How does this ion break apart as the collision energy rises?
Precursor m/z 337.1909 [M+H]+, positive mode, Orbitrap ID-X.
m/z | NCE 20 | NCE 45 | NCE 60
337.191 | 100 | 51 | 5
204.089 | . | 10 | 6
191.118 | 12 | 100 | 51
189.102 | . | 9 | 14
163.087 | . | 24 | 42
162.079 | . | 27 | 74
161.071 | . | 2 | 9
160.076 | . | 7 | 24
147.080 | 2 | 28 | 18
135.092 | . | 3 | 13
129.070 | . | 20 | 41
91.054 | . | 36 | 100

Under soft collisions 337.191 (C21H25N2O2+) leads; under hard collisions 91.054 (C7H7+) leads.
Q: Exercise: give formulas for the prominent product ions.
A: 204.089 C11H12N2O2+; 191.118 C11H15N2O+; 189.102 C11H13N2O+; 163.087 C9H11N2O+; 162.079 C9H10N2O+; 160.076 C10H10NO+; 147.080 C10H11O+; 135.092 C8H11N2+
Q: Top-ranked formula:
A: C21H24N2O2
Q: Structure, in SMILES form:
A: CCN1C(=O)CCc2cc(NC(=O)CCCc3ccccc3)ccc21
